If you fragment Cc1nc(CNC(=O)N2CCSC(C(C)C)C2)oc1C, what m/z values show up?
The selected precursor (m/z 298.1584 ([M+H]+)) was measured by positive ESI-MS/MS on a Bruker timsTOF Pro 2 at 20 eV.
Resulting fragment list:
110.0602 (30) [C6H8NO+]
146.1003 (49) [C7H16NS+]
153.0663 (100) [C7H9N2O2+]
172.0793 (4) [C8H14NOS+]
298.1584 (8) [C14H24N3O2S+]
CCS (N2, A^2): 173.8
